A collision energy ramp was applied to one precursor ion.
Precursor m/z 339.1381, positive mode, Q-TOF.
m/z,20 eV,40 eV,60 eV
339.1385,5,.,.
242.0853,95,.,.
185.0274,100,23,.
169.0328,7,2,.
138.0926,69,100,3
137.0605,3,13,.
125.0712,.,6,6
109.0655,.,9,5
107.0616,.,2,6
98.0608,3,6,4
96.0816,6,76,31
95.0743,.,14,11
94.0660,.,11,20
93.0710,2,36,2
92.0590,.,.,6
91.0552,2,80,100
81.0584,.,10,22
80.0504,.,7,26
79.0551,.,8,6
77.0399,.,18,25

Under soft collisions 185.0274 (C8H9O3S+) leads; under hard collisions 91.0552 (C7H7+) leads.
{"adduct": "[M+H]+", "fragments": "242.0853 C11H16NO3S+, 185.0274 C8H9O3S+, 138.0926 C8H12NO+, 96.0816 C6H10N+, 95.0743 C6H9N+, 94.0660 C6H8N+, 93.0710 C7H9+, 91.0552 C7H7+", "formula": "C16H22N2O4S", "smiles": "CCC(NS(=O)(=O)c1cc(C)ccc1OC)c1c(C)noc1C"}
